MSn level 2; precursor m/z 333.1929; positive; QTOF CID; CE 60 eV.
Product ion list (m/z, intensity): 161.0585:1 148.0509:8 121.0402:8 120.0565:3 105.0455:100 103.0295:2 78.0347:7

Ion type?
[M+H]+
Formula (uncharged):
C17H24N4O3
Structure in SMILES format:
CN(Cc1nc(-c2cccnc2)no1)C(=O)CC(O)CC(C)(C)C
